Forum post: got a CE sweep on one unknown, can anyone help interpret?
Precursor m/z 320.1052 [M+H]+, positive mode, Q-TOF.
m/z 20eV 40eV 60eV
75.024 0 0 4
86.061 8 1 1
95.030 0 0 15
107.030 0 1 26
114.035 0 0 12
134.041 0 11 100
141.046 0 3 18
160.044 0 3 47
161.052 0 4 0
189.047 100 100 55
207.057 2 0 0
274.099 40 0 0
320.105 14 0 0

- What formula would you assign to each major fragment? 274.099 C14H13FN3O2+, 189.047 C10H6FN2O+, 160.044 C9H5FN2+, 95.030 C6H4F+
- Proposed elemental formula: C15H14FN3O4
- Can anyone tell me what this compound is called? 4-[1-(4-fluorophenyl)-1H-pyrazole-3-carbonyl]morpholine-3-carboxylic acid
- Best-matching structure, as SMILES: O=C(O)C1COCCN1C(=O)c1ccn(-c2ccc(F)cc2)n1
